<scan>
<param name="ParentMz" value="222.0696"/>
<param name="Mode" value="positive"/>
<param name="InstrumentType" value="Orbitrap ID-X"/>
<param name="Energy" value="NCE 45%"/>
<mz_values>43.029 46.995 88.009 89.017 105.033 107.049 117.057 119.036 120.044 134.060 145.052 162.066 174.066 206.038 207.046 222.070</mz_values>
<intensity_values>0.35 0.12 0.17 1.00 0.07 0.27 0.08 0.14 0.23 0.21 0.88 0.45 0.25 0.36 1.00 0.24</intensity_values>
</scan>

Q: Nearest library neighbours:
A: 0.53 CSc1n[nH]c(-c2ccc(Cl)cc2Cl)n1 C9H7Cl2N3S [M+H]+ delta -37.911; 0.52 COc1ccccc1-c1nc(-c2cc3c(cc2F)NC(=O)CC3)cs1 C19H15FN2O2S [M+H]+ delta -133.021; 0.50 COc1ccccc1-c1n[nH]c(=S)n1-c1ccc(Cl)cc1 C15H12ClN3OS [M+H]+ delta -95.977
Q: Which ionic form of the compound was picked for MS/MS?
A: [M+H]+
Q: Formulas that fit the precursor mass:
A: C10H11N3OS (+0.2 ppm), C9H13ClFNO2 (+2.0 ppm), C8H13FNO3P (+2.8 ppm), C7H12FN3O2S (-5.0 ppm)
Q: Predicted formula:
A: C10H11N3OS
Q: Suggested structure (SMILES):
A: c1(OC)ccccc1-c1nc(SC)n[nH]1
